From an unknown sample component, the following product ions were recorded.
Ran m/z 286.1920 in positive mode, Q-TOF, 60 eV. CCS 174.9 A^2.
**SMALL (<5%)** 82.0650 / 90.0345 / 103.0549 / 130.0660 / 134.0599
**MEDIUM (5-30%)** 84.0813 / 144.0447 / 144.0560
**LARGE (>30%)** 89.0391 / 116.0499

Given [M+H]+, one obtains M = 286.1920 - 1.0073 = 285.1847 Da.
At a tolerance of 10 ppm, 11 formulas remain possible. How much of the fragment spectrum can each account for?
C9H25ClFN7 +1.1 ppm, 13%
C17H23N3O +2.1 ppm, 100%
C12H23F4N3 +6.7 ppm, 17%
C10H20FN9 +7.6 ppm, 42%
Fragments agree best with C17H23N3O, which has 8 rings plus double bonds and a +2.1 ppm error.
With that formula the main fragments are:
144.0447 C9H6NO+, loss of C8H18N2
116.0499 C8H6N+, loss of C9H18N2O
90.0345 C6H4N+, loss of C11H20N2O
89.0391 C7H5+, loss of C10H19N3O
84.0813 C5H10N+, loss of C12H14N2O
Substructures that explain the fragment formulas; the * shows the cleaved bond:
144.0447 *C(=O)c1cccc(CC#N)c1
116.0499 *c1cccc(CC#N)c1
89.0391 *Cc1cccc(*)c1
Structure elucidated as CC1CN(C(C)C)CC1NC(=O)c1cccc(CC#N)c1; its formula is C17H23N3O.
